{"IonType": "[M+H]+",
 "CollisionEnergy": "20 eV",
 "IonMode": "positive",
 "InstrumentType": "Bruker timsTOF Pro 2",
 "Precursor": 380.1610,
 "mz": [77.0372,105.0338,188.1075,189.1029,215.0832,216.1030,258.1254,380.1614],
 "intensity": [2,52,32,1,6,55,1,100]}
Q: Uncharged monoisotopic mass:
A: 379.1532
Q: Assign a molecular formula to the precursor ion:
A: C21H22N3O4+
Q: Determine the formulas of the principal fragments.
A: 216.1030 C13H14NO2+, 215.0832 C12H11N2O2+, 188.1075 C12H14NO+, 105.0338 C7H5O+
Q: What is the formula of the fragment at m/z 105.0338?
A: C7H5O+
Q: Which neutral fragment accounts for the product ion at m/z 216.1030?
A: C8H8N2O2
Q: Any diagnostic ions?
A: 105.0338 = benzoyl
Q: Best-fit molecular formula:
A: C21H21N3O4
Q: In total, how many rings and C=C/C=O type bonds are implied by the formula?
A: 13
Q: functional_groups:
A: amide; benzene ring; piperidine
Q: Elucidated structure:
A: Cn1c(=O)oc2ccc(NC(=O)C3CCN(C(=O)c4ccccc4)CC3)cc21
